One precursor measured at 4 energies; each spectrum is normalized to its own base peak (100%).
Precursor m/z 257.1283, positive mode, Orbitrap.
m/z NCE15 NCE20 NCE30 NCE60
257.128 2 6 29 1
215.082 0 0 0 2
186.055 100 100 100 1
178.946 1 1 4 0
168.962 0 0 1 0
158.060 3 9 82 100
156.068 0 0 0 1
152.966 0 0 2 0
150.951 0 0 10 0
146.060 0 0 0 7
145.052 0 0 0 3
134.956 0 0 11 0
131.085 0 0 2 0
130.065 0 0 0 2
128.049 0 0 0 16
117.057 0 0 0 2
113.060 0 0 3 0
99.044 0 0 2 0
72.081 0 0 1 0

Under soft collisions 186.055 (C11H8NO2+) leads; under hard collisions 158.060 (C10H8NO+) leads.
- Ionized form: [M+H]+
- Which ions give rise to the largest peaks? 186.055 C11H8NO2+; 158.060 C10H8NO+; 128.049 C9H6N+
- Suggest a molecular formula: C15H16N2O2
- Which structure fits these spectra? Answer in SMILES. CC1CN(C(=O)COc2cccc3cccnc23)C1
